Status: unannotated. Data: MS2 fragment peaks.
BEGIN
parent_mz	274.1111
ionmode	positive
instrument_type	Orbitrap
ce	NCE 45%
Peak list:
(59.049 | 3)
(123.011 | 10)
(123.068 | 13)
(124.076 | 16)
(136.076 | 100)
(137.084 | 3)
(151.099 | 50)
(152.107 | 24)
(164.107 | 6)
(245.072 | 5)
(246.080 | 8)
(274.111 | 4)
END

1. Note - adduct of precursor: [M+H]+
2. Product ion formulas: 246.080 C10H16NO4S+, 164.107 C10H14NO+, 152.107 C9H14NO+, 151.099 C9H13NO+, 136.076 C8H10NO+, 124.076 C7H10NO+, 123.068 C7H9NO+, 123.011 C3H7O3S+
3. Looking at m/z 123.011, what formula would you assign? C3H7O3S+
4. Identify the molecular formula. C12H19NO4S
5. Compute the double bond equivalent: 4
6. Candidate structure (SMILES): CCN(CCCS(=O)(=O)O)c1cccc(OC)c1
